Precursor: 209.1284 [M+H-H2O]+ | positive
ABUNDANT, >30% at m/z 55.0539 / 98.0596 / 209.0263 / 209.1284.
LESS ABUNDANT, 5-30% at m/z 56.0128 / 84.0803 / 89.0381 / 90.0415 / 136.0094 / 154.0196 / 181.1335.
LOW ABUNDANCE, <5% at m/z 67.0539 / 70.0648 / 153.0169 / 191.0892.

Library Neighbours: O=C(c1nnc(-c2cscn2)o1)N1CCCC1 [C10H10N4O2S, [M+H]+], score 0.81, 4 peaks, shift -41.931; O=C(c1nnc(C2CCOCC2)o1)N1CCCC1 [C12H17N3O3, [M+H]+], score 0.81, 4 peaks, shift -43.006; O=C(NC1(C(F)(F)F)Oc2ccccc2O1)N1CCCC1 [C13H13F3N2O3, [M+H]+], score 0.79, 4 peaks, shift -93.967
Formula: C11H18N2O3
Precursor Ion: C11H17N2O2+
Fragments: 181.1335 C10H17N2O+; 98.0596 C5H8NO+; 55.0539 C4H7+
Neutral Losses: CO (carbon monoxide) to 181.1335
Smiles: O=C(O)C1CCCN(C(=O)N2CCCC2)C1
Instrument: Orbitrap ID-X
Collision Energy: stepped or merged NCE 20/45/60
